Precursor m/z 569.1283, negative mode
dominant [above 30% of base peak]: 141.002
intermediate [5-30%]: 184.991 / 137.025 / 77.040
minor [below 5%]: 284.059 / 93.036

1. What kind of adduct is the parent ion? [2M-H]-
2. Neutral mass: 285.0671
3. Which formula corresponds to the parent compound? C12H15NO5S
4. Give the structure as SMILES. c1(C(=O)O)ccc(S(=O)(=O)N2CC(O)(CC)C2)cc1
5. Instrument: Bruker timsTOF Pro 2
6. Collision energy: 60 eV
7. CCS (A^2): 220.3
